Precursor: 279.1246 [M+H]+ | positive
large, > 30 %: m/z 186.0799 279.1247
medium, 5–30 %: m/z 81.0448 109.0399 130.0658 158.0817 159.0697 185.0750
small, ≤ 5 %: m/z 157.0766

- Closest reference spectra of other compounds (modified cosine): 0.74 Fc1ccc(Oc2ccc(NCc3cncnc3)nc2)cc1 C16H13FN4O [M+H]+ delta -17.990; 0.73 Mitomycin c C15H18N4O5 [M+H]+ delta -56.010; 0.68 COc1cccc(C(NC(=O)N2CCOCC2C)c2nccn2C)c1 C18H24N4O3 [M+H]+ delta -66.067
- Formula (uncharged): C16H14N4O
- What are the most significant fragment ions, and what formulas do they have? 186.0799 C11H10N2O+, 157.0766 C10H9N2+, 109.0399 C5H5N2O+, 81.0448 C4H5N2+
- Structure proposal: c1ccc(Oc2ccc(NCc3cncnc3)nc2)cc1
- Name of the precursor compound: 5-phenoxy-N-[(pyrimidin-5-yl)methyl]pyridin-2-amine
- Instrument: Bruker timsTOF Pro 2
- Collision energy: 20/40/60 eV combined
- Collision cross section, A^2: 170.3
